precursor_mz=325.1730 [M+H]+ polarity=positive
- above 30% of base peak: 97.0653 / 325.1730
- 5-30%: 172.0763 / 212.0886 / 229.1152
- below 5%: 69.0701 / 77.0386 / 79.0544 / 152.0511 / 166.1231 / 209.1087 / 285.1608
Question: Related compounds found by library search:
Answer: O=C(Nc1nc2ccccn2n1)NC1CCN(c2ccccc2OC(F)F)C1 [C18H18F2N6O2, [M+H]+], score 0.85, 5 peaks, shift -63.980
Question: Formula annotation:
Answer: C17H22F2N2O2
Question: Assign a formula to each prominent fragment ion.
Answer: 229.1152 C11H15F2N2O+, 212.0886 C11H12F2NO+, 97.0653 C6H9O+, 79.0544 C6H7+, 69.0701 C5H9+
Question: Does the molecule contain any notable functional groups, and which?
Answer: amide; aniline nitrogen; benzene ring; pyrrolidine
Question: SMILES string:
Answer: C1CN(c2ccccc2OC(F)F)CC1NC(=O)C1CC1(C)C
Question: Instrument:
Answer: Bruker timsTOF Pro 2
Question: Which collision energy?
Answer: 20/40/60 eV combined
Question: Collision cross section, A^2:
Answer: 171.6
